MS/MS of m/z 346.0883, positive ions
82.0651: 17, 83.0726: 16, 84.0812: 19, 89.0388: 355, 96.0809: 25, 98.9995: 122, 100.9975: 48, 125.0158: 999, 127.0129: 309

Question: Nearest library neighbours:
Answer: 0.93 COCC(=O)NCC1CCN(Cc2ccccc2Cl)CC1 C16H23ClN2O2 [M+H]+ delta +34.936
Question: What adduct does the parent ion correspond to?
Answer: [M+H]+
Question: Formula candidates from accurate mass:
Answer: C16H15F4NOS (-0.1 ppm), C15H20ClNO4S (+2.5 ppm), C13H11N7O5 (-3.3 ppm); 90 CHNOPSFCl formulas within 10 ppm
Question: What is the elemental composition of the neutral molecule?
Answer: C15H20ClNO4S
Question: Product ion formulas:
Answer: 125.0158 C7H6Cl+; 89.0388 C7H5+
Question: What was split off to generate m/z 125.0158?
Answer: C8H15NO4S
Question: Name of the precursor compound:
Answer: 3-[1-(5-chloro-2-methylbenzenesulfonyl)piperidin-3-yl]propanoic acid
Question: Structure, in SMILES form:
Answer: C1CC(CCC(=O)O)CN(S(=O)(=O)c2cc(Cl)ccc2C)C1
Question: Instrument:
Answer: Bruker timsTOF Pro 2
Question: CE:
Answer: 60 eV
Question: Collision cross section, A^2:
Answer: 169.3
